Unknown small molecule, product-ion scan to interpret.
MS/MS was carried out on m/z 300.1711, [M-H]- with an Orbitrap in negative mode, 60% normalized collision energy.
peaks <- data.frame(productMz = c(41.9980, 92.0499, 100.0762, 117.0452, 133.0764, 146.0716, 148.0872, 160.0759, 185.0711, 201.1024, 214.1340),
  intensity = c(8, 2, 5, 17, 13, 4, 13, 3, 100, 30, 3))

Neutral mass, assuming [M-H]-: 300.1711 + 1.0073 = 301.1784 Da.
Against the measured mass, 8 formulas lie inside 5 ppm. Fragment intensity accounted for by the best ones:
C12H24ClN7 +0.7 ppm, 80%
C17H23N3O2 -2.2 ppm, 100%
C8H25FN7O2P -2.5 ppm, 75%
C10H20FN9O +3.0 ppm, 100%
C9H25ClFN7O -3.1 ppm, 68%
Tied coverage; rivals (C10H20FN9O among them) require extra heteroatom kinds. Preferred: C17H23N3O2, -2.2 ppm, RDBE 8.
Sub-formulas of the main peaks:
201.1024 C12H13N2O-, loss of C5H9NO
185.0711 C11H9N2O-, loss of C6H13NO
148.0872 C8H10N3-, loss of C9H12O2
146.0716 C8H8N3-, loss of C9H14O2
133.0764 C8H9N2-, loss of C9H13NO2
100.0762 C5H10NO-, loss of C12H12N2O
41.9980 CNO-, loss of C16H22N2O; cyanate
Possible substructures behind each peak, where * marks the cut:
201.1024 *N=C(C)c1cccc(NC(=O)C2CC2)c1
185.0711 *N=C(*)c1cccc(NC(=O)C2CC2)c1
148.0872 *NN=C(C)c1cccc(N*)c1
146.0716 *NN=C(C)c1cccc(N*)c1
Formula C17H23N3O2 - structure c1cc(NC(=O)C2CC2)cc(C(C)=NNC(=O)CCCC)c1.
Stereochemistry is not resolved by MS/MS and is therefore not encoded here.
